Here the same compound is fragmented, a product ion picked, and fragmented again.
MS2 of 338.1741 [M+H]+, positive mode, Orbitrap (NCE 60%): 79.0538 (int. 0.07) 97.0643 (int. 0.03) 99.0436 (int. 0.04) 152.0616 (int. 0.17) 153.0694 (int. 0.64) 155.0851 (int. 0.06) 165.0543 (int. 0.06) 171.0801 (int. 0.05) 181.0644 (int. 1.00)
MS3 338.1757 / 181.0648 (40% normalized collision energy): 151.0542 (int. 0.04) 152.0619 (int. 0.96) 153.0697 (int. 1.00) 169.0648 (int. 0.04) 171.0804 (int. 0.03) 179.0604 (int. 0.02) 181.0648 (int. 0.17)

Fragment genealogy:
C21H24NO3+, minus C8H15NO2 gives C13H9O+
{"formula": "C21H23NO3", "smiles": "O=C(NC1CCC2OCCOC2C1)c1ccc(-c2ccccc2)cc1"}
